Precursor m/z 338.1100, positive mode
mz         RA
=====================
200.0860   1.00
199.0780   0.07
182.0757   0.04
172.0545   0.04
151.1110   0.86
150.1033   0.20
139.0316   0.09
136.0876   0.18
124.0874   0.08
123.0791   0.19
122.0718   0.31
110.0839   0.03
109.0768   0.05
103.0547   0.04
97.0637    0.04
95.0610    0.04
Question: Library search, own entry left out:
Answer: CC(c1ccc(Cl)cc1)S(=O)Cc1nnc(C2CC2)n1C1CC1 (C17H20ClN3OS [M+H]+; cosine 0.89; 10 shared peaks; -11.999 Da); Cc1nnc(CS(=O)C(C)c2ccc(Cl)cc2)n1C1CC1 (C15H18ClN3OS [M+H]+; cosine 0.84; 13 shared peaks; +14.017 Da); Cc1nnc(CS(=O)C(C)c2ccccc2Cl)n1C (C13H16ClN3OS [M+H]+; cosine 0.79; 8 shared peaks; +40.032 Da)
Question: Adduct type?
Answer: [M+H]+
Question: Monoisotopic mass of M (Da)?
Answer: 337.1016
Question: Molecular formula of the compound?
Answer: C16H20ClN3OS
Question: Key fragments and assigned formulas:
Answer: 200.0860 C8H14N3OS+, 150.1033 C8H12N3+, 139.0316 C8H8Cl+, 136.0876 C7H10N3+, 122.0718 C6H8N3+
Question: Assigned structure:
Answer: CC(c1ccc(Cl)cc1)S(=O)Cc1nnc(C2CCC2)n1C
Question: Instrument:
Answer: Bruker timsTOF Pro 2
Question: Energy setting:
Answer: stepped 20/40/60 eV
